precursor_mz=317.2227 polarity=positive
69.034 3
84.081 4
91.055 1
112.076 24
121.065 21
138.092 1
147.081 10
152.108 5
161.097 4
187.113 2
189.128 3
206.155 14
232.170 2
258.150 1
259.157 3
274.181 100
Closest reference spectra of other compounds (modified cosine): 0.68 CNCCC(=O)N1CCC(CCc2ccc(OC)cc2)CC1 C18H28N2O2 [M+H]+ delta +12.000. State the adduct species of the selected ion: [M+H]+. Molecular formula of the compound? C19H28N2O2. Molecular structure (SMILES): COc1cccc(CC2CCN(C(=O)C3CCNC3C)CC2)c1. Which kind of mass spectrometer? Bruker timsTOF Pro 2. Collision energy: 40 eV. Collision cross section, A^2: 186.8.
